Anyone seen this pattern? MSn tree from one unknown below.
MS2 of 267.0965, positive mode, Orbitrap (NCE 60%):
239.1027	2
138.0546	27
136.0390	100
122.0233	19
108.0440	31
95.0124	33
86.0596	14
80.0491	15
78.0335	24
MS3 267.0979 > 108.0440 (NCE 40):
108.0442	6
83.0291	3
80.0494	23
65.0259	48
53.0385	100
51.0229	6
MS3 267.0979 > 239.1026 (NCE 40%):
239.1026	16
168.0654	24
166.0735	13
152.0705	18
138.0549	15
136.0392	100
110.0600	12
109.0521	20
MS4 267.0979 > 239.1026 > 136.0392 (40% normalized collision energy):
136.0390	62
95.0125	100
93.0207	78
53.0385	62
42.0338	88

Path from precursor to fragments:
C12H15N2O5+ -(C6H9NO4)-> C6H6NO+
C12H15N2O5+ -(CO)-> C11H15N2O4+ -(C4H9NO2)-> C7H6NO2+
Adduct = [M+H]+
Formula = C12H14N2O5
Smiles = COc1ccc(C(=O)N2CCOC(C(=O)O)C2)cn1
